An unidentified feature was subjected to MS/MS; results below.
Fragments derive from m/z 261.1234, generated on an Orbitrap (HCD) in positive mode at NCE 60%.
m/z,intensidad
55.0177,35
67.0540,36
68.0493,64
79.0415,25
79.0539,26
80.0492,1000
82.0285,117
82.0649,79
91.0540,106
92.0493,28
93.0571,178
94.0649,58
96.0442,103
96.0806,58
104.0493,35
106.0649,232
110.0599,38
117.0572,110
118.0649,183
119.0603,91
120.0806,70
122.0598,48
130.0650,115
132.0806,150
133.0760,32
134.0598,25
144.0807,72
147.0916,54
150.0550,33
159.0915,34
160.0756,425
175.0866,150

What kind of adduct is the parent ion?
[M+H]+
What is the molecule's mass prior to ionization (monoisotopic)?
260.1161
m/z 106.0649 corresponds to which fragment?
C7H8N+
What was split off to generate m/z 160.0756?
C4H7NO2
What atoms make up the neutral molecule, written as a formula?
C14H16N2O3
Structure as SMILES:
O=C(O)C1CCC(=O)N(C2CC2)C1c1ccncc1
